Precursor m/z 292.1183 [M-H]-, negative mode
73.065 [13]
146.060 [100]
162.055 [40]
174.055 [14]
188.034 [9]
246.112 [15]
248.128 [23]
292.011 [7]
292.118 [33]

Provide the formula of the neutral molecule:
C15H19NO5
Parent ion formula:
C15H18NO5-
Give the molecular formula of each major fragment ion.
248.128 C14H18NO3-, 246.112 C14H16NO3-, 188.034 C10H6NO3-, 174.055 C10H8NO2-, 162.055 C9H8NO2-, 146.060 C9H8NO-, 73.065 C4H9O-
Connectivity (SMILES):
CC(C)(C)OC(=O)N1CCc2cc(O)ccc2C1C(=O)O
Which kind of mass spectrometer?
Orbitrap ID-X
CE:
NCE 15
